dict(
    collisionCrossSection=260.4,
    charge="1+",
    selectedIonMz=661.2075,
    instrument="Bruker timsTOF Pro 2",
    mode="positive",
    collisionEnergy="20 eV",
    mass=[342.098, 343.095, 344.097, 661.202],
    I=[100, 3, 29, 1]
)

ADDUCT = [2M+Na]+
FORMULA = C16H18ClN3O2
PRECURSOR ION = C32H36Cl2N6NaO4+
FRAGMENTS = 342.098 C16H18ClN3NaO2+
